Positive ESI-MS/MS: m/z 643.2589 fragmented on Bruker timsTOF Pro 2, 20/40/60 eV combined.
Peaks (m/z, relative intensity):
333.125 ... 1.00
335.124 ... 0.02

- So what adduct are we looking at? [2M+Na]+
- So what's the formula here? C15H22N2O3S
- Calculated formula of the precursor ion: C30H44N4NaO6S2+
- RDBE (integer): 6
